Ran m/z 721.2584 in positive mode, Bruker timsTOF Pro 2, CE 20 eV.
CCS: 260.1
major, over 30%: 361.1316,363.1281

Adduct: [2M+H]+
Neutral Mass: 360.1241
Formula: C19H21ClN2O3
